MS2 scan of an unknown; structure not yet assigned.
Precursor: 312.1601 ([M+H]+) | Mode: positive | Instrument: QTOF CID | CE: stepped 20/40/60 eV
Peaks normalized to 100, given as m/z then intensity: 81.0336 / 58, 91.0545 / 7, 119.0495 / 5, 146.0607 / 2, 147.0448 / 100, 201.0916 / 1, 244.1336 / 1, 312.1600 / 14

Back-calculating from [M+H]+, 312.1601 - 1.0073 yields a neutral mass of 311.1528 Da.
Entry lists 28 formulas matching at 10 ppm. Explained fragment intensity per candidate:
C12H21N7OS 0.0 ppm, 100%
C19H21NO3 +2.2 ppm, 100%
C14H22ClN5O +4.9 ppm, 100%
C13H22N5O2P +5.5 ppm, 100%
Candidate C19H21NO3 preferred (+2.2 ppm, RDBE 10); candidates such as C12H21N7OS achieve the same coverage only with more heteroatom kinds.
Candidate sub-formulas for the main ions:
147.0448 C9H7O2+, loss of C10H15NO
119.0495 C8H7O+, loss of C11H15NO2
91.0545 C7H7+, loss of C12H15NO3; benzyl/tropylium
81.0336 C5H5O+, loss of C14H17NO2
The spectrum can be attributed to N-cyclopentyl-N-[(furan-2-yl)methyl]-2,3-dihydro-1-benzofuran-5-carboxamide, C19H21NO3, O=C(c1ccc2c(c1)CCO2)N(Cc1ccco1)C1CCCC1.
